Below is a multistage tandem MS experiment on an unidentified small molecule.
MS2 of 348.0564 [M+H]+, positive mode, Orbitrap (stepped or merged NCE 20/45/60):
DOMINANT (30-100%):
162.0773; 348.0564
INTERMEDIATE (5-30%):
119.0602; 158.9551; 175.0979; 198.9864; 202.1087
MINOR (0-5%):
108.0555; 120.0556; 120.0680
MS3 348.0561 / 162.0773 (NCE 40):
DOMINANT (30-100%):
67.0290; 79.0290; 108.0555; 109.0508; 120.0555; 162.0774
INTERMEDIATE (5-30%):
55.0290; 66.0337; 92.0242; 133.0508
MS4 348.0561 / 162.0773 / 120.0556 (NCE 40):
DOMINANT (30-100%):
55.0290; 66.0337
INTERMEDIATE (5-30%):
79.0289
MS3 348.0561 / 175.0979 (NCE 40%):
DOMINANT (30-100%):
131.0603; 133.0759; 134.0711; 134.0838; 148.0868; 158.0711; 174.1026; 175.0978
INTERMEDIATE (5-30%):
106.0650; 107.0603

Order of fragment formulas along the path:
C13H15BrN7+, minus C6H7BrN2 gives C7H8N5+, minus CH2N2 gives C6H6N3+
Elemental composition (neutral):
C13H14BrN7
Deduced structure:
Cc1cc(N2CC(Cn3cc(Br)cn3)C2)n2ncnc2n1
